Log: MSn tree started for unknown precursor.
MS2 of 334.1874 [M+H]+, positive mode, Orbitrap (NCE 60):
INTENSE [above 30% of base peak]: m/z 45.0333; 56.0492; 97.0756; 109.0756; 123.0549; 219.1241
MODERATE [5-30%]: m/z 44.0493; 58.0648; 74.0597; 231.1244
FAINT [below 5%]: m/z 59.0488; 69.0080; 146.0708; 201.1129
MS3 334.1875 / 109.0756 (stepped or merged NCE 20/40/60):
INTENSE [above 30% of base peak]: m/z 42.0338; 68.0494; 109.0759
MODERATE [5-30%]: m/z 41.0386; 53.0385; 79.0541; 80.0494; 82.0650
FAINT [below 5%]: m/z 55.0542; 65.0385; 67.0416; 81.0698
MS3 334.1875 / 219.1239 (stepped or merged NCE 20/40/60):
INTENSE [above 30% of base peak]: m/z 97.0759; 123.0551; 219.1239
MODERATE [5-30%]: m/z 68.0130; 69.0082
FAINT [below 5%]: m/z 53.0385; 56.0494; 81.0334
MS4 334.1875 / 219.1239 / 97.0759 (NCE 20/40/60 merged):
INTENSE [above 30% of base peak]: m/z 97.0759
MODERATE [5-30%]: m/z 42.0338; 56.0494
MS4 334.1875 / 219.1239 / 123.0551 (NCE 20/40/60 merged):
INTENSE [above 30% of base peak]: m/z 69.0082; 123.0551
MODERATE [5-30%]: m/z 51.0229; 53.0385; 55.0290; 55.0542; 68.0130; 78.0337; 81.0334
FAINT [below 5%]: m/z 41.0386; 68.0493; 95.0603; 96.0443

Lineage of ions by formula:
C16H24N5O3+, minus C10H15N3O3 gives C6H9N2+
C16H24N5O3+, minus C5H9NO2 gives C11H15N4O+, minus C6H6N2O gives C5H9N2+
C16H24N5O3+, minus C5H9NO2 gives C11H15N4O+, minus C5H8N2 gives C6H7N2O+
1. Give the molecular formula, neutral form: C16H23N5O3
2. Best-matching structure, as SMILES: CCc1cc(=O)n(CC(=O)NCCOC)c(-n2nc(C)cc2C)n1
3. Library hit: 2-(2-(3,5-dimethyl-1H-pyrazol-1-yl)-4-ethyl-6-oxopyrimidin-1(6H)-yl)-N-(2-methoxyethyl)acetamide
